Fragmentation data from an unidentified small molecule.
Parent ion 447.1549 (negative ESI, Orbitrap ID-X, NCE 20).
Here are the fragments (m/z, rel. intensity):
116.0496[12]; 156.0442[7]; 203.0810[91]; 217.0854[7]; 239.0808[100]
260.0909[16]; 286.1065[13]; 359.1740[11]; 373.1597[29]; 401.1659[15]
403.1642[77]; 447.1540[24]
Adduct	[M-H]-
Neutral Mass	448.1634
Precursor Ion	C25H23N2O6-
Fragments	403.1642 C24H23N2O4-, 286.1065 C16H16NO4-, 260.0909 C14H14NO4-, 203.0810 C11H11N2O2-, 116.0496 C8H6N-
Neutral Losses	CO2 (carbon dioxide) to 403.1642
Formula	C25H24N2O6
Rdbe	15
Class	Organic acids and derivatives / Carboxylic acids and derivatives
Groups	carboxylic acid; amide; methoxy; benzene ring; indole
Name	EiM07-29535
Smiles	c1cccc2c(CC(NC(=O)Cc3c(C)c4c(OC)cc(C)cc4oc3=O)C(=O)O)c[nH]c12
